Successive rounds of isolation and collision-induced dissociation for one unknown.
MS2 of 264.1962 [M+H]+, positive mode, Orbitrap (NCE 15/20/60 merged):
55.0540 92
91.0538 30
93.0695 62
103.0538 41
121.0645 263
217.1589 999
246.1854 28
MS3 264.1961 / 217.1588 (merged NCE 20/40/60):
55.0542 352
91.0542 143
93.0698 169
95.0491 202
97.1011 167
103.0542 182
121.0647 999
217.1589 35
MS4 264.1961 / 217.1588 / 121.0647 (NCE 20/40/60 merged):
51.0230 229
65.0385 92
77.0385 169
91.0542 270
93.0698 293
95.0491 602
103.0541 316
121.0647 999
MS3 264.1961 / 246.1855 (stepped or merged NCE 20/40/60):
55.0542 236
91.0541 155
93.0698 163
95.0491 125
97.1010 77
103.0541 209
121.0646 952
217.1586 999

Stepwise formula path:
C16H26NO2+, minus CH5NO gives C15H21O+, minus C7H12 gives C8H9O+
C16H26NO2+, minus H2O gives C16H24NO+
1. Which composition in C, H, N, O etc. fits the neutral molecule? C16H25NO2
2. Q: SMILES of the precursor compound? NCCC(O)c1cccc(OCC2CCCCC2)c1
3. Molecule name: Emixustat
